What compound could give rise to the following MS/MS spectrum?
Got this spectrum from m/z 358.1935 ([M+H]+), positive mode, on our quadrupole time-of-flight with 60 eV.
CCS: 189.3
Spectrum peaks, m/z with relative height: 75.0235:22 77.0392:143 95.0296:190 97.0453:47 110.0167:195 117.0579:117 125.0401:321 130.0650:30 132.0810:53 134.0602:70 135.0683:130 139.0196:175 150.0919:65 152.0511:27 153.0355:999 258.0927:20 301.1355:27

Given [M+H]+, one obtains M = 358.1935 - 1.0073 = 357.1862 Da.
46 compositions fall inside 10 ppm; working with C20H24FN3O2 (+2.7 ppm; RDBE 10).
Fragment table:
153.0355 C8H6FO2+, loss of C12H19N3
139.0196 C7H4FO2+, loss of C13H21N3
135.0683 C8H9NO+, loss of C12H16FN2O
125.0401 C7H6FO+, loss of C13H19N3O
95.0296 C6H4F+, loss of C14H21N3O2
Annotation: COc1cccc(C(=O)Nc2cc(C)cc(N3CCN(C)CC3)c2)c1F, C20H24FN3O2
